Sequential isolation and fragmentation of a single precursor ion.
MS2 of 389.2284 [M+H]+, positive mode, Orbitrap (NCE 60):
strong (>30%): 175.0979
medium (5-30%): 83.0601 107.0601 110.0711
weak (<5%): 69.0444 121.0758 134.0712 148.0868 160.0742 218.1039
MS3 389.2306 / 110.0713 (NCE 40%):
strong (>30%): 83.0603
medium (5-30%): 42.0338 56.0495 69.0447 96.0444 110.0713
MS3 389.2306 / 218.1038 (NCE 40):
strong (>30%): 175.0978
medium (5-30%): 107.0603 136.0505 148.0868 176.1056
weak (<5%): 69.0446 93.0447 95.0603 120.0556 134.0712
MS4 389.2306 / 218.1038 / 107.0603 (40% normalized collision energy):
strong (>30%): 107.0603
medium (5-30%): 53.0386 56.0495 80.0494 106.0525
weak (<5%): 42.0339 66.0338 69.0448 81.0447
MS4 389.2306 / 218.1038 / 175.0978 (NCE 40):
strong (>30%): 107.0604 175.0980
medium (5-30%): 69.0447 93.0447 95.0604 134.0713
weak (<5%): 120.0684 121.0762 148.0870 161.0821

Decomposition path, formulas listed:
C19H29N6O3+, minus C14H21N3O3 gives C5H8N3+
C19H29N6O3+, minus C9H17NO2 gives C10H12N5O+, minus CHNO gives C9H11N4+
FORMULA	C19H28N6O3
SMILES	CC(NC(=O)NC(c1nccn1C)c1nccn1C)C1CC(C(=O)O)C1(C)C
